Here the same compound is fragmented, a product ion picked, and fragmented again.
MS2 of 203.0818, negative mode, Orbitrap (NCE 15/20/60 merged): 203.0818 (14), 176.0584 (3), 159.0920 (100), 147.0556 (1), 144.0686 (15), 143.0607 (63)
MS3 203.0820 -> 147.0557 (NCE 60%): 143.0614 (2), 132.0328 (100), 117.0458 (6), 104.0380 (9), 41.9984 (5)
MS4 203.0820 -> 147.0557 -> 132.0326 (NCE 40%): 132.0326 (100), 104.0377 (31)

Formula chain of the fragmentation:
C11H11N2O2- -(C3H4O)-> C8H7N2O- -(CH3)-> C7H4N2O-
Adduct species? [M-H]-. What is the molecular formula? C11H12N2O2. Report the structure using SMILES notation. CCc1nc2ccccc2n1CC(=O)O.
